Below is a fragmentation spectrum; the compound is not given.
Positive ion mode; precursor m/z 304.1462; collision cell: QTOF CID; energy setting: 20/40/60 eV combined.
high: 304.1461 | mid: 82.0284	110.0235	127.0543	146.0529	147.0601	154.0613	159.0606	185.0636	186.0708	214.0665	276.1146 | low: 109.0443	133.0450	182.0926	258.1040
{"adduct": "[M+H]+", "neutral_losses": "C2H4 (ethylene) to 276.1146", "formula": "C16H18FN3O2", "smiles": "CCOc1cc(N2CC(O)CC2c2ccc(F)cc2)ncn1"}
